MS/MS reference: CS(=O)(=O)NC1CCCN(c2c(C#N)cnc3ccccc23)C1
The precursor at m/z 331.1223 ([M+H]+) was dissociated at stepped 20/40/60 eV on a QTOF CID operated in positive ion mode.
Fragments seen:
ProductMz: 82.065 84.081 129.058 144.069 154.053 155.060 168.068 170.072 181.066 182.072 194.073 195.083 196.088 208.089 209.098 222.102 236.119 237.117 331.123
I(rel): 2 7 2 2 5 4 11 19 14 41 12 9 8 3 2 2 8 3 100
ann: [C5H8N+] [C5H10N+] [C9H7N+] [C9H8N2+] [C10H6N2+] [C10H7N2+] [C11H8N2+] [C10H8N3+] - [C11H8N3+] [C12H8N3+] - [C12H10N3+] - - [C14H12N3+] [C15H14N3+] - [C16H19N4O2S+]
